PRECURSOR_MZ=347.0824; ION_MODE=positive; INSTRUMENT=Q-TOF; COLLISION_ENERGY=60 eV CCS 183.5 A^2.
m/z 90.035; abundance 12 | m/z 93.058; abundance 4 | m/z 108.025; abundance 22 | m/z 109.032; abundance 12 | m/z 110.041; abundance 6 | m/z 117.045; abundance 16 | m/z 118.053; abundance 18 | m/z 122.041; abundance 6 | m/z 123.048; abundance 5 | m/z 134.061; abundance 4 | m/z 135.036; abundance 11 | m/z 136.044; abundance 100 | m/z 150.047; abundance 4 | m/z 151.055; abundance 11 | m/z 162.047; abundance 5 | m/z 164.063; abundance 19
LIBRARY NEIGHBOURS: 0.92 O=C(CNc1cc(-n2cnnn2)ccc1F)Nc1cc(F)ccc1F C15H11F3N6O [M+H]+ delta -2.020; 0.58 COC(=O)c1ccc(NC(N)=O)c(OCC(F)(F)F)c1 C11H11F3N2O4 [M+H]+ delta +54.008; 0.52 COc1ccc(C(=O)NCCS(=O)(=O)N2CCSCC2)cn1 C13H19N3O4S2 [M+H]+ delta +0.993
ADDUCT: [M+H]+
FORMULA: C15H12ClFN6O
FRAGMENTS: 136.044 C7H5FN2+, 135.036 C7H4FN2+, 134.061 C8H8NO+, 123.048 C7H6FN+, 122.041 C7H5FN+, 110.041 C6H5FN+, 109.032 C6H4FN+, 108.025 C6H3FN+
SMILES: O=C(CNc1cc(-n2cnnn2)ccc1F)Nc1ccccc1Cl
